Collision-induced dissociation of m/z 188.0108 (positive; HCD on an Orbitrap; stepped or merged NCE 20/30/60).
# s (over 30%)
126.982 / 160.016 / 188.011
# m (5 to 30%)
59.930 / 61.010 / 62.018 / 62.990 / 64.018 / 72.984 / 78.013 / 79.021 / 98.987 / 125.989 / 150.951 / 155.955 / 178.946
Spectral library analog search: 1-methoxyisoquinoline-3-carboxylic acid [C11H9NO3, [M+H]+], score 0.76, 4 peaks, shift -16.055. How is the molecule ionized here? [M+H]+. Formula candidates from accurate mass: C6H6NO4P (+0.4 ppm), C7H6ClNO3 (-0.5 ppm), C5H8ClF2NS (+0.6 ppm), C5H2FN3O4 (+3.2 ppm). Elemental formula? C7H6ClNO3. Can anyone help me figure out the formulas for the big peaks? 160.016 C6H7ClNO2+, 126.982 C5H2ClNO+, 98.987 C4H2ClN+. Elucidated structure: COc1ccc(Cl)c(C(=O)O)n1. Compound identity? 3-Chloro-6-methoxypyridine-2-carboxylic acid.
